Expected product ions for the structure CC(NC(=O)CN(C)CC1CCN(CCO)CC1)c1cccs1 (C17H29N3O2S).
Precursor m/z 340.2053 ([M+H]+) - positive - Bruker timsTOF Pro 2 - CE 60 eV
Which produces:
[69.070,2] = C5H9+, [74.060,3] = C3H8NO+, [77.039,3] = C6H5+, [82.065,4] = C5H8N+, [88.076,4] = C4H10NO+, [98.097,20] = C6H12N+, [100.076,3] = C5H10NO+, [105.070,2] = C8H9+, [111.027,12] = C6H7S+, [114.092,2] = C6H12NO+, [115.054,10], [140.108,2] = C8H14NO+, [142.123,100] = C8H16NO+, [145.065,3]
Ion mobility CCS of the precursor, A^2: 177.8
